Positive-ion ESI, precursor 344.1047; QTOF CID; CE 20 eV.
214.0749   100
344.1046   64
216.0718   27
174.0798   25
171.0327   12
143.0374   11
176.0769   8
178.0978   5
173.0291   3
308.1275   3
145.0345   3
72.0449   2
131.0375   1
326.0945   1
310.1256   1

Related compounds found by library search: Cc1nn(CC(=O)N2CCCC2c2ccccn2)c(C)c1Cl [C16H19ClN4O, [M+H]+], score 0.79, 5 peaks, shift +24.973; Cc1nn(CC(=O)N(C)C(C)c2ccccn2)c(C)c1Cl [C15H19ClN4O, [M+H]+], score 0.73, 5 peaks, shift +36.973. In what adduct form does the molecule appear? [M+H]+. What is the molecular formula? C14H19Cl2N5O. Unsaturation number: 7. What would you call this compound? 2-(4-chloro-3,5-dimethyl-1H-pyrazol-1-yl)-N-[2-(4-chloro-3,5-dimethyl-1H-pyrazol-1-yl)ethyl]acetamide. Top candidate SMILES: Cc1nn(CCNC(=O)Cn2nc(C)c(Cl)c2C)c(C)c1Cl.
